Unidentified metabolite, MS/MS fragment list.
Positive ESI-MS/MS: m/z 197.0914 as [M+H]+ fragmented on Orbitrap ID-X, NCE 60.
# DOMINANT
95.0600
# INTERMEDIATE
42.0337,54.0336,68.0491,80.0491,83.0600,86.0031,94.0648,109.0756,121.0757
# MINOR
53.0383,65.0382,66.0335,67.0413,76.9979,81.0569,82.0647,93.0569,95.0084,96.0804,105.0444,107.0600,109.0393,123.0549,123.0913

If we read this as [M+H]+, the neutral should be 197.0914 - 1.0073 = 196.0841 Da.
Q: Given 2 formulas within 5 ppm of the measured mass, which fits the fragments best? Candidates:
C7H14F2N2S -2.3 ppm, 21%
C9H12N2O3 -3.4 ppm, 93%
Unlike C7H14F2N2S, C9H12N2O3 can explain m/z 109.0393, namely as C5H5N2O+.
Highest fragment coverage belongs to C9H12N2O3, which deviates by -3.4 ppm and has RDBE 5.
Fragment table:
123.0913 C7H11N2+, loss of C2H2O3
121.0757 C7H9N2+, loss of C2H4O3
109.0756 C6H9N2+, loss of C3H4O3
95.0600 C5H7N2+, loss of C4H6O3
94.0648 C6H8N+, loss of C3H5NO3
83.0600 C4H7N2+, loss of C5H6O3
80.0491 C5H6N+, loss of C4H7NO3
Product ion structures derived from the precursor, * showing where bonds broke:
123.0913 *CCC(*)c1cnn(C)c1
121.0757 *CCC(*)c1cnn(C)c1
109.0756 *CC(*)c1cnn(C)c1
95.0600 *C(*)c1cnn(C)c1
These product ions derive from Cn1cc(C2CCOC2C(=O)O)cn1, molecular formula C9H12N2O3.
